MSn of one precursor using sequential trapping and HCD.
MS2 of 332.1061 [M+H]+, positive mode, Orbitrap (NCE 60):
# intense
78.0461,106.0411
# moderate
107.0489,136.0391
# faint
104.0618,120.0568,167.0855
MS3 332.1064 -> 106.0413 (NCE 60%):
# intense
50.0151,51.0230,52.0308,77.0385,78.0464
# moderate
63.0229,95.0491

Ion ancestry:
C16H18N3O3S+ -(C9H12N3O2S)-> C7H6O+
Formula: C16H17N3O3S
Class: Benzenoids > Benzene and substituted derivatives > Nitrobenzenes
Smiles: N=C(N)SCCc1ccc(OCc2ccc([N+](=O)[O-])cc2)cc1
